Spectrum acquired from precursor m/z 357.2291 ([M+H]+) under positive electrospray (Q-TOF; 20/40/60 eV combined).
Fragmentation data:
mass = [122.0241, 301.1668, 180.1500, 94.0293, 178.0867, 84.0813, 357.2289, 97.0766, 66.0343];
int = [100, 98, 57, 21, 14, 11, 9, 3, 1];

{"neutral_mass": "356.2212", "precursor_ion": "C20H29N4O2+", "fragments": "301.1668 C16H21N4O2+; 180.1500 C10H18N3+; 178.0867 C10H12NO2+; 122.0241 C6H4NO2+; 94.0293 C5H4NO+", "neutral_losses": "C4H8 (butene) to 301.1668", "diagnostic_ions": "84.0813 = tetrahydropyridinium (piperidine type)", "formula": "C20H28N4O2", "rdbe": "9", "groups": "amide, pyridine, piperidine, pyrazole", "smiles": "C1CC(c2cnn(CC)c2)CCN1C(=O)c1cccnc1OCC(C)C"}
